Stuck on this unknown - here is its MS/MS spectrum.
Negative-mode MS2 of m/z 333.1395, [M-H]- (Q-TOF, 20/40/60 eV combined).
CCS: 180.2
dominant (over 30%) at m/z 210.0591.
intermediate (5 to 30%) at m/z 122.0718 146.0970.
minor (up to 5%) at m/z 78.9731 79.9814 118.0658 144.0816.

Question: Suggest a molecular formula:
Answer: C16H22N4O2S
Question: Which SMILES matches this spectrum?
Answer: Cc1nc(C(C)(C)NS(=O)(=O)c2ccc3c(c2)CCCC3)n[nH]1
